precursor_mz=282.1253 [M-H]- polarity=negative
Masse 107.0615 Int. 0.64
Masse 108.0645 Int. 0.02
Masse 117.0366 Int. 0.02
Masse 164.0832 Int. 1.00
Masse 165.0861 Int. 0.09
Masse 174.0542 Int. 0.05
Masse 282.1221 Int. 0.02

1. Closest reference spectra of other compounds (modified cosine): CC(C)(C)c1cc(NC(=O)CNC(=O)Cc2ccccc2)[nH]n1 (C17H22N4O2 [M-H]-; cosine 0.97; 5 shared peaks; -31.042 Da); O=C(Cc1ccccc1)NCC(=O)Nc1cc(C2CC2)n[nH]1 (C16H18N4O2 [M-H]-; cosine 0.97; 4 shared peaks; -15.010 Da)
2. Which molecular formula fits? C16H17N3O2
3. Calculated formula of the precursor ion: C16H16N3O2-
4. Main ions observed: 174.0542 C10H8NO2-, 164.0832 C8H10N3O-, 107.0615 C6H7N2-
5. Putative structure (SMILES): Cc1ccnc(NC(=O)CNC(=O)Cc2ccccc2)c1
6. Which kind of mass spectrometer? Bruker timsTOF Pro 2
7. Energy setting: 20/40/60 eV combined
8. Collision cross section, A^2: 174.3
